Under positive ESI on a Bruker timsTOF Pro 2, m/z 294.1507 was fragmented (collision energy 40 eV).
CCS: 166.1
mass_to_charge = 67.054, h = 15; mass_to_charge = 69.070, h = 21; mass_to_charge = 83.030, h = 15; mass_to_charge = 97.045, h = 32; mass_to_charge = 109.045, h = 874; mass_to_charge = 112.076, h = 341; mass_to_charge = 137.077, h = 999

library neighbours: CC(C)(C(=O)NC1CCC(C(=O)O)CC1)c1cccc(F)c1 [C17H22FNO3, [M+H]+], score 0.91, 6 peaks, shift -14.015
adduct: [M+H]+
neutral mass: 293.1427
candidate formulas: C16H20FNO3 (+2.4 ppm), C10H21FN5O2P (+5.9 ppm), C11H20F5NO2 (+6.8 ppm), C9H17F2N7O2 (+7.7 ppm), C13H24FNO3S (-9.1 ppm); 19 CHNOPSFCl formulas within 10 ppm
formula: C16H20FNO3
fragments: 137.077 C9H10F+; 112.076 C6H10NO+; 109.045 C7H6F+; 97.045 C6H6F+
smiles: CC(C)(C(=O)NC1CCC(C(=O)O)C1)c1cccc(F)c1
